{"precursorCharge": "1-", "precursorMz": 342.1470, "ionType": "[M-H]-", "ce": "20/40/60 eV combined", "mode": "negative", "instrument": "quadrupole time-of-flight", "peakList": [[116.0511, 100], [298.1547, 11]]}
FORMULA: C18H21N3O4
SMILES: CCOCC1CCN(C(=O)c2cc(C(=O)O)n(-c3ccccc3)n2)C1
